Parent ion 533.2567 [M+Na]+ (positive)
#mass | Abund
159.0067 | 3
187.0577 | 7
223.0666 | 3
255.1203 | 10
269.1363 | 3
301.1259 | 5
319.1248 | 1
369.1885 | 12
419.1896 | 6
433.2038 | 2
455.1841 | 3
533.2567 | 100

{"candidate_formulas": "C23H42O12 (-0.3 ppm), C21H42ClF3N2O6 (-1.7 ppm), C20H34F4N8O3 (-3.0 ppm), C24H44ClFN2O4S (-3.8 ppm), C21H41ClFN6O3P (+4.8 ppm); 107 CHNOPSFCl formulas within 5 ppm", "formula": "C23H42O12", "class": "Peptidomimetics / Depsipeptides", "smiles": "CCC(C)C(O)C(=O)OC(C(=O)OC(C(=O)OCC(O)C(O)C(O)C(O)CO)C(C)CC)C(C)C", "instrument": "Orbitrap ID-X", "collision_energy": "merged NCE 20/45/60"}
